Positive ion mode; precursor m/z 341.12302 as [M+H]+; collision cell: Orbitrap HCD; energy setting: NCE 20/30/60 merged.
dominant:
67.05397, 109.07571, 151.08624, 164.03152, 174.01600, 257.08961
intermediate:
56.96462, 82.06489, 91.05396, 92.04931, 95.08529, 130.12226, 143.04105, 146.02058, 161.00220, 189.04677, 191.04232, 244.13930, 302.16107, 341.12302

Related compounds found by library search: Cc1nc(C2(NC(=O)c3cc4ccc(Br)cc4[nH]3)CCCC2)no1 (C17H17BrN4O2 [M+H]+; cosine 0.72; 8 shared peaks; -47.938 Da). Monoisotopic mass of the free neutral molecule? 340.1147. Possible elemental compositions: C14H22F2O5S (+0.4 ppm), C7H17ClF4N8O (+2.2 ppm), C15H15F3N4O2 (+3.0 ppm), C9H17F5N4O4 (-3.7 ppm), C17H16N4O4 (-4.1 ppm); 39 CHNOPSFCl formulas within 5 ppm. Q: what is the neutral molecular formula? C15H15F3N4O2. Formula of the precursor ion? C15H16F3N4O2+. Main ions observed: 257.08961 C12H12F3N2O+; 191.04232 C7H6F3N2O+; 174.01600 C7H3F3NO+; 151.08624 C8H11N2O+; 143.04105 C6H5F2N2+; 109.07571 C6H9N2+; 82.06489 C5H8N+; 67.05397 C5H7+. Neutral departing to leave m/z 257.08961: C3H4N2O. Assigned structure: Cc1nc(C2(NC(=O)c3ccc(C(F)(F)F)nc3)CCCC2)no1.
